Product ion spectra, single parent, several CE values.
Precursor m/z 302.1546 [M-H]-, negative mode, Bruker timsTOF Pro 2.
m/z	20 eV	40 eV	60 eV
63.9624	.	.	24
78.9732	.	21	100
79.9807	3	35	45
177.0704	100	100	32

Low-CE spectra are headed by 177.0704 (C6H13N2O2S-); high-CE spectra are headed by 78.9732 (HNO2S-).
fragments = 177.0704 C6H13N2O2S-; 79.9807 H2NO2S-; 78.9732 HNO2S-; 63.9624 O2S-
formula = C13H25N3O3S
smiles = C=CCC(CC)NC(=O)N1CCC(CS(N)(=O)=O)CC1
name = N-(hex-5-en-3-yl)-4-(sulfamoylmethyl)piperidine-1-carboxamide
